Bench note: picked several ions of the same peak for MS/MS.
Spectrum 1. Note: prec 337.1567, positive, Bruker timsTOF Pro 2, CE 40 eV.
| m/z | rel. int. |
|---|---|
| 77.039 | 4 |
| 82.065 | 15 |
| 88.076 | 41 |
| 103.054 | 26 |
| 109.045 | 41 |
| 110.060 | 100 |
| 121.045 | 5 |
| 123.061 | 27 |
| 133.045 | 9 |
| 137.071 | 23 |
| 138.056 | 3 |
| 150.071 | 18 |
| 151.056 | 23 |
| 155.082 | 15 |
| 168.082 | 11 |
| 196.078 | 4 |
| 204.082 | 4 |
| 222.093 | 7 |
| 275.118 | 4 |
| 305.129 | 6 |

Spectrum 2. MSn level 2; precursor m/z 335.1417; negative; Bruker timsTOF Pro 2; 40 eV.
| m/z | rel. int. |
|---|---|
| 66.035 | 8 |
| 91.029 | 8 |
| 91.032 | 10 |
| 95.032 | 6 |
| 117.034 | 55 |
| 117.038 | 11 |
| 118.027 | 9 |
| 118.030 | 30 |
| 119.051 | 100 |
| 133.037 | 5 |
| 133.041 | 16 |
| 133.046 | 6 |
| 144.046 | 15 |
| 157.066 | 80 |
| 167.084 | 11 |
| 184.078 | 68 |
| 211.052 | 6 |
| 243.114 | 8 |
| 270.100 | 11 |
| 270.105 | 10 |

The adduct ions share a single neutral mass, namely 336.1494 from 337.1567 as [M+H]+; 336.1490 from 335.1417 as [M-H]-.
Question: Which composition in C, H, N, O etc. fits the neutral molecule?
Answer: C17H21FN2O4
Question: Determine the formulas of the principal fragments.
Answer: from the [M+H]+ precursor, 123.061 C8H8F+; 110.060 C6H8NO+; 109.045 C7H6F+; 103.054 C8H7+; 88.076 C4H10NO+
Question: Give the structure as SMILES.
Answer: c1(F)ccccc1C1(NC(=O)C2CC(=O)N(CCOC)C2)COC1
